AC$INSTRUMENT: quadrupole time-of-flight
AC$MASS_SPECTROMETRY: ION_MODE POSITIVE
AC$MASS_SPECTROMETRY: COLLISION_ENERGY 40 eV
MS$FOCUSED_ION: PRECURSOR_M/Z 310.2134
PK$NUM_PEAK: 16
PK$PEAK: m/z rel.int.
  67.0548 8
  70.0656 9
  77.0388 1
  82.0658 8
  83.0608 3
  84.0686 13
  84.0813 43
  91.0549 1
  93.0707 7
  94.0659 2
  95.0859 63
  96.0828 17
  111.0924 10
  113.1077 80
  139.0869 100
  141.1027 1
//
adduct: [M+H]+
formula: C16H27N3O3
smiles: COCC1CCC(NC(=O)N2CCN(C3CC3)C(=O)C2)CC1
